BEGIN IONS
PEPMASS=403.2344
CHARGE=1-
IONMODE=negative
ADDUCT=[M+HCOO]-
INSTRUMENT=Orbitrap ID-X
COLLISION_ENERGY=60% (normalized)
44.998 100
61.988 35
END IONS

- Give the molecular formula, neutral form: C20H30N4O2
- formula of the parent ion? C21H31N4O4-
- Structure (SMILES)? CNC(=O)CN1CCC(NC(=O)N2CCC(c3ccccc3)CC2)CC1
